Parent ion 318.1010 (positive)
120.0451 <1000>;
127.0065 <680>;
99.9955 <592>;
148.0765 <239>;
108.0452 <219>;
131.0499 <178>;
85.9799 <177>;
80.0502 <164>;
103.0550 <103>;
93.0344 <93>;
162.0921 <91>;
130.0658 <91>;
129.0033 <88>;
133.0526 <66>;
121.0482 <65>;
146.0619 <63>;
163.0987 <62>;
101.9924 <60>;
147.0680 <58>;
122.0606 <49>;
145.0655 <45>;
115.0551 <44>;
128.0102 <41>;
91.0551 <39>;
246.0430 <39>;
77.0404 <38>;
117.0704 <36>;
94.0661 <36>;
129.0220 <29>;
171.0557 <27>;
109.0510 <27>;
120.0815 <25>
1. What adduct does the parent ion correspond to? [M+H]+
2. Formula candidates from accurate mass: C16H16ClN3O2 (+2.0 ppm), C14H12FN5O3 (+4.1 ppm), C11H22ClFNO4P (-6.9 ppm), C9H21ClN3O5P (+9.4 ppm); 55 CHNOPSFCl formulas within 10 ppm
3. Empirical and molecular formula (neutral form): C16H16ClN3O2
4. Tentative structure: Cc1ncc(Cl)c(C(=O)N2CC(C)(C)Oc3ccccc32)n1
5. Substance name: 4-(5-chloro-2-methylpyrimidine-4-carbonyl)-2,2-dimethyl-3,4-dihydro-2H-1,4-benzoxazine
6. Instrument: Bruker timsTOF Pro 2
7. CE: 60 eV
8. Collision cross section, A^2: 167.9
